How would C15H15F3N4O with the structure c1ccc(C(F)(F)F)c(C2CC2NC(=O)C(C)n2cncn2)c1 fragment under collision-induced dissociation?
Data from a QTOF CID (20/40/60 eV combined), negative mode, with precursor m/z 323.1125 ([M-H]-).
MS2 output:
strong (>30%): 145.028 [C7H4F3-] 183.043 [C10H6F3-] 323.113 [C15H14F3N4O-]
medium (5-30%): 68.024 [C2H2N3-] 94.040 [C4H4N3-] 139.057 139.062 [C5H7N4O-] 140.051 [C10H6N-] 160.056 [C10H7FN-] 184.076 [C12H10NO-] 198.054 [C10H7F3N-] 226.046
Ion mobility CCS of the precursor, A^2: 196.2
